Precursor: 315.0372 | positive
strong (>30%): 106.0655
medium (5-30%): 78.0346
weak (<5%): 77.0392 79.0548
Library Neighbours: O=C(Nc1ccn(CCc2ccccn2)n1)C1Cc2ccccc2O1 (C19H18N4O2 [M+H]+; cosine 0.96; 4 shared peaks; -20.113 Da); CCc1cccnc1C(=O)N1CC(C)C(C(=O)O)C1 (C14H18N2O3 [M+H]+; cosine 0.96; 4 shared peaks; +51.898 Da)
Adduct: [M+H]+
Candidate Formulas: C14H16ClO2PS (+0.7 ppm), C13H12ClFN2O2S (+2.3 ppm), C8H8Cl2N10 (-3.6 ppm), C12H10O10 (+8.0 ppm); 90 CHNOPSFCl formulas within 10 ppm
Formula: C13H12ClFN2O2S
Fragments: 106.0655 C7H8N+
Smiles: CC(NS(=O)(=O)c1cccc(Cl)c1F)c1ccccn1
Instrument: Bruker timsTOF Pro 2
Collision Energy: 40 eV
Ccs: 163.0
